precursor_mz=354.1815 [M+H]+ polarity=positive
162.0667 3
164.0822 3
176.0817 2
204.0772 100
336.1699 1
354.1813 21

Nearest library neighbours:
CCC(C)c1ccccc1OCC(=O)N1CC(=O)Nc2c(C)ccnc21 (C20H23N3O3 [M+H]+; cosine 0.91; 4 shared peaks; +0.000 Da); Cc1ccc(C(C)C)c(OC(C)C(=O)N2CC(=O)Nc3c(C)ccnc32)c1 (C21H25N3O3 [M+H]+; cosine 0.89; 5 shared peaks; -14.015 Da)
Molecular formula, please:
C20H23N3O3
Which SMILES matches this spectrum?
O(CC(=O)N1CC(=O)Nc2c(C)ccnc21)c1ccccc1C(C)(C)C
Library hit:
4-[2-(2-tert-butylphenoxy)acetyl]-8-methyl-1H,2H,3H,4H-pyrido[2,3-b]pyrazin-2-one
Instrument:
Bruker timsTOF Pro 2
CE:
20 eV
Collision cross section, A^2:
188.2
